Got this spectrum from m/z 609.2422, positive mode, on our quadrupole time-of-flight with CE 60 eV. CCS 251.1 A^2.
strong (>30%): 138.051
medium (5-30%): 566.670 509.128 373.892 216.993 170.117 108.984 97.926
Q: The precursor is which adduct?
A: [2M+Na]+
Q: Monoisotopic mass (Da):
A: 293.1263
Q: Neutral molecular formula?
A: C15H19NO5
Q: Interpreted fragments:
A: 138.051 C5H9NNaO2+
Q: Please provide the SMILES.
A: C(=O)(O)CC(NC(=O)C1CCCO1)c1ccc(OC)cc1
Q: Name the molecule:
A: 3-(4-methoxyphenyl)-3-{[(2S)-oxolan-2-yl]formamido}propanoic acid
